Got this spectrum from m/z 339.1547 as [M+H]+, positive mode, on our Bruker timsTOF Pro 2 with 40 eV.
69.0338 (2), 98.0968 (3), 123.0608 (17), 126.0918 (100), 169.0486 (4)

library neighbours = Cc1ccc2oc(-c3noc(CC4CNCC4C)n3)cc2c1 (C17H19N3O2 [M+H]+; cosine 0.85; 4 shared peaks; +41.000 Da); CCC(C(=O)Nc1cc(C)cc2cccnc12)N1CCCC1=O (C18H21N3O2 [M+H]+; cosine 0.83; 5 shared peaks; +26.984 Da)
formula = C17H23FN2O2S
precursor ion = C17H24FN2O2S+
groups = amide, lactam, thioether, benzene ring, aryl fluoride
smiles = CCC(C(=O)NCc1ccc(F)cc1CSC)N1CCCC1=O
